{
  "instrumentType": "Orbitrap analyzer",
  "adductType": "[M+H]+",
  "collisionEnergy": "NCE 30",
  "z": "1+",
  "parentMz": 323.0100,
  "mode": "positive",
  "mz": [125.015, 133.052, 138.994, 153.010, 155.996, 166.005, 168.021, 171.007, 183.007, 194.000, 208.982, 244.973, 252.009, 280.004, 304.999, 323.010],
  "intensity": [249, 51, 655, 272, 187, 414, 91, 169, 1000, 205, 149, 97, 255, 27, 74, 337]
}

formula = C13H8Cl2N4O2
fragments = 183.007 C6H4ClN4O+, 171.007 C5H4ClN4O+, 153.010 C8H6ClO+, 138.994 C7H4ClO+, 125.015 C7H6Cl+
diagnostic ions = 125.015 = chlorobenzyl
groups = ketone; benzene ring; aryl chloride
smiles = O=C(Cn1nc2ccc(Cl)nn2c1=O)c1ccc(Cl)cc1
name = 6-chloro-2-[2-(4-chlorophenyl)-2-oxoethyl][1,2,4]triazolo[4,3-b]pyridazin-3(2H)-one
